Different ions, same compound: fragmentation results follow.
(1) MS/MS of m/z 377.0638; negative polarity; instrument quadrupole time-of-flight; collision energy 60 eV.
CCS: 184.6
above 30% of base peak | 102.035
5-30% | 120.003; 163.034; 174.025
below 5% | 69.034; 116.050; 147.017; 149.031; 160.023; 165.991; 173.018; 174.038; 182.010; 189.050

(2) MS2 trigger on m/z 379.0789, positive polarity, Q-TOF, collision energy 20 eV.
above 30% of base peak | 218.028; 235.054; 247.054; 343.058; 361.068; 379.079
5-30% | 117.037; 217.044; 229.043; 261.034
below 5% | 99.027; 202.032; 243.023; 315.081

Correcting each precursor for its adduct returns 378.0711 from 377.0638 as [M-H]-, 378.0716 from 379.0789 as [M+H]+.
{"formula": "C17H18N2O4S2", "fragments": "from the [M-H]- precursor, 174.038 C10H8NS-; 102.035 C7H4N-; 69.034 C4H5O-", "smiles": "O=C(O)c1csc(-c2cccc(CNC(=O)C3(O)CCSCC3)c2)n1"}
